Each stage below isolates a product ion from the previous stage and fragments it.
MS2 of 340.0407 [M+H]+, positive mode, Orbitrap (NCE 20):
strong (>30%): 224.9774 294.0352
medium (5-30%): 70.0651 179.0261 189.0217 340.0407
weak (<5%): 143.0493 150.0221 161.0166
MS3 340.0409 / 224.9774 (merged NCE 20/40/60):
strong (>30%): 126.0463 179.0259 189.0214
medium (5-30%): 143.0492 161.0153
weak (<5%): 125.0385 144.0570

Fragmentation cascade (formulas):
C15H15ClNO4S+, minus C5H9NO2 gives C10H6ClO2S+
Write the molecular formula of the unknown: C15H14ClNO4S
Is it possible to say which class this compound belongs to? Benzenoids > Naphthalenes > Naphthalene sulfonic acids and derivatives
Structure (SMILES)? O=C(O)C1CCCN1S(=O)(=O)c1cccc2cccc(Cl)c12
Proper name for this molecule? 1-[(8-chloro-1-naphthyl)sulfonyl]proline
